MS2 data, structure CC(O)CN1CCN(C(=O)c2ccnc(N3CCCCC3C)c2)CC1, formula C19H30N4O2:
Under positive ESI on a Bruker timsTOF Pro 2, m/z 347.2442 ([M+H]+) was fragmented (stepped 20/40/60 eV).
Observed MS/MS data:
347.244 100
175.123 18
203.118 13
148.108 6
147.092 6
121.040 5
161.108 5
304.203 4
147.056 4
133.040 4
221.129 4
127.123 3
98.097 3
246.160 3
176.083 3
78.034 3
CCS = 197.3
